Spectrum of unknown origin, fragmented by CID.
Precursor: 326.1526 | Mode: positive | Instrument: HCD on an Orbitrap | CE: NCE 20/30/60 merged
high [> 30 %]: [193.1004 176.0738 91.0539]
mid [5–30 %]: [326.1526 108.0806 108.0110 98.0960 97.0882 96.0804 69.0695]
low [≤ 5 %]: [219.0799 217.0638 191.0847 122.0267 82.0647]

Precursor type [M+H]+; M(neutral) = 326.1526 - 1.0073 = 325.1453 Da.
Formula: C15H23N3O3S, -2.1 ppm, RDBE 6 (one of 16 candidates at 5 ppm).
Fragments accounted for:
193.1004 C7H17N2O2S+, loss of C8H7NO
176.0738 C7H14NO2S+, loss of C8H10N2O
108.0806 C7H10N+, loss of C8H14N2O3S
98.0960 C6H12N+, loss of C9H12N2O3S
91.0539 C7H7+, loss of C8H17N3O3S; benzyl/tropylium
Conclusion: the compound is CS(=O)(=O)N1CCC(CNC(=O)NCc2ccccc2)CC1, formula C15H23N3O3S.
